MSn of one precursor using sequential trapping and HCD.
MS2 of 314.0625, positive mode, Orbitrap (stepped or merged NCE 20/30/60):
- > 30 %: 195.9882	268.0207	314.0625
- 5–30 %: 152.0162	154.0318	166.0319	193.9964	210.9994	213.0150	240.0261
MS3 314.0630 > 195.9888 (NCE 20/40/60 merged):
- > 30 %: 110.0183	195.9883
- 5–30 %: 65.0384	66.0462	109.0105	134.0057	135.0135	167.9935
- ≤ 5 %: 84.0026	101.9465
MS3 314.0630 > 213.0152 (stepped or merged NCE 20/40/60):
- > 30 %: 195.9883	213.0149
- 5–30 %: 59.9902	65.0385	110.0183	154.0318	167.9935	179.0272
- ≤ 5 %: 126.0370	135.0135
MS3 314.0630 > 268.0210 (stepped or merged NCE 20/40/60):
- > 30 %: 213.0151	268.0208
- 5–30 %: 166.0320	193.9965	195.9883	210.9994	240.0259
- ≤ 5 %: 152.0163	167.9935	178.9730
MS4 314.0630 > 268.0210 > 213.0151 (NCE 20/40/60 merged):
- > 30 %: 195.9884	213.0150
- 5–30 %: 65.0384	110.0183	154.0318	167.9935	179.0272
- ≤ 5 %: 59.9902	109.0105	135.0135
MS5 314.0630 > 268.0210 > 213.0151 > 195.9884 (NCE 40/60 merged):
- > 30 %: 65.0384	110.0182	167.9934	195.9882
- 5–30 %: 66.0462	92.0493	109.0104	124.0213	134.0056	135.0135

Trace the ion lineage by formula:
C12H16N3O3S2+ -(C4H10N2O2)-> C8H6NOS2+
C12H16N3O3S2+ -(C4H7NO2)-> C8H9N2OS2+
C12H16N3O3S2+ -(C2H6O)-> C10H10N3O2S2+ -(C2HNO)-> C8H9N2OS2+ -(H3N)-> C8H6NOS2+
adduct: [M+H]+
formula: C12H15N3O3S2
smiles: c1(C)sc2nc(SCC(=O)OCC)n(N)c(=O)c2c1C
name: ethyl [(3-amino-5,6-dimethyl-4-oxo-3,4-dihydrothieno[2,3-d]pyrimidin-2-yl)sulfanyl]acetate
